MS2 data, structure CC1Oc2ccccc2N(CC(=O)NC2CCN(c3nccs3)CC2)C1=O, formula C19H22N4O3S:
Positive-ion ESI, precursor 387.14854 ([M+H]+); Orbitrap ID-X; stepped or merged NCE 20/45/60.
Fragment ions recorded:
[387.14888,32]
[204.06579,11]
[184.09047,6]
[176.07059,31]
[167.06369,17]
[148.07543,100]
[139.03226,7]
[131.04892,4]
[120.04418,35]
[113.01652,35]
